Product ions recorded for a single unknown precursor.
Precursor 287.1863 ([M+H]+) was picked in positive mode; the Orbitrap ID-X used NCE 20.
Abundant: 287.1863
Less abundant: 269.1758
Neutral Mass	286.1794
Precursor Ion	C16H23N4O+
Fragments	269.1758 C16H21N4+
Neutral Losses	H2O (water) to 269.1758
Formula	C16H22N4O
Rdbe	8
Groups	amide, benzene ring
Smiles	CCC(C)(C)c1ccc(C(=O)Nc2nc(C)n(C)n2)cc1
